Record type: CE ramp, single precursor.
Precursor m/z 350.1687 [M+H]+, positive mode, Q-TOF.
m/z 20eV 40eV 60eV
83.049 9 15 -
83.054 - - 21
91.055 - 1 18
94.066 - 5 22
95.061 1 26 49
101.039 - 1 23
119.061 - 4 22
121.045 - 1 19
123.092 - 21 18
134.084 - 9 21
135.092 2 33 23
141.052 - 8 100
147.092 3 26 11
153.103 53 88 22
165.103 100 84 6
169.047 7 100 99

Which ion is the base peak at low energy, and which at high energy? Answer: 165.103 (C9H13N2O+) and 141.052 (C8H7F2+), respectively.
Fragments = 169.047 C9H7F2O+; 165.103 C9H13N2O+; 141.052 C8H7F2+; 134.084 C8H10N2+; 123.092 C7H11N2+; 121.045 C8H6F+; 119.061 C7H7N2+; 101.039 C8H5+
Formula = C18H21F2N3O2
Smiles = Cn1cc(C2OCCC2CNC(=O)c2ccc(C(C)(F)F)cc2)cn1
